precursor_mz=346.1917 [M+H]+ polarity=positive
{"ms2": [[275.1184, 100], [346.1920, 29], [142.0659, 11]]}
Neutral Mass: 345.1841
Formula: C22H23N3O
Precursor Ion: C22H24N3O+
Fragments: 275.1184 C18H15N2O+; 142.0659 C10H8N+
Smiles: Cc1cccc(NCc2cnc3ccccc3c2)c1C(=O)N1CCCC1
Instrument: Bruker timsTOF Pro 2
Collision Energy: 20 eV
Ccs: 184.6
